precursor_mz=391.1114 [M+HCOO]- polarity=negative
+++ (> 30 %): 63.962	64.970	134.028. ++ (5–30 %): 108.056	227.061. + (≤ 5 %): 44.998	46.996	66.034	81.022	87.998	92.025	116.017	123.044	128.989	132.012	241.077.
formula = C13H22N4O3S2
smiles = CSCC(C)(O)CNc1ccc(S(=O)(=O)NCC2CC2)nn1
instrument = Orbitrap ID-X
collision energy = NCE 60
